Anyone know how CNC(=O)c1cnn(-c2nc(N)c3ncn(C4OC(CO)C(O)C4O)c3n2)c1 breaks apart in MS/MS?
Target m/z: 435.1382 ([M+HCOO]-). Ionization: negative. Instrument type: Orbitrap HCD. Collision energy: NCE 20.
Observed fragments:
strong (>30%): 389.1308 257.0894
